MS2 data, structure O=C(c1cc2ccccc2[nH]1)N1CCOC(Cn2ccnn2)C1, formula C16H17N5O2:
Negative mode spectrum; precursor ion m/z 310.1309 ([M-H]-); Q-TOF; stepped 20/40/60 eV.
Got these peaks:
strong (>30%): 116.0502 160.0402 310.1318
medium (5-30%): 68.0260 115.0422 185.0718 199.0873 227.0827
CCS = 170.5
